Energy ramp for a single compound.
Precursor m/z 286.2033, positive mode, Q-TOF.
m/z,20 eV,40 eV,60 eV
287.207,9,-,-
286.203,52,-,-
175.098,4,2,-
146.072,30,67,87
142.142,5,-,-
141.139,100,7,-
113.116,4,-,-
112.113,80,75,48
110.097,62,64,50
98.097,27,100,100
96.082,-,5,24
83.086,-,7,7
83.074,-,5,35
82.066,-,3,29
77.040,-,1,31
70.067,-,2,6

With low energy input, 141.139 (C8H17N2+) is the prominent product ion; with high energy input, 98.097 (C6H12N+) is.
Question: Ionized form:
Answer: [M+H]+
Question: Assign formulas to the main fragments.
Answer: 146.072 C8H8N3+; 141.139 C8H17N2+; 112.113 C7H14N+; 110.097 C7H12N+; 98.097 C6H12N+; 96.082 C6H10N+; 83.074 C5H9N+; 82.066 C5H8N+
Question: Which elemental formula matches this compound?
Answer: C16H23N5
Question: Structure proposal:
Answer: CC1CCNCCC1NCc1nncn1-c1ccccc1
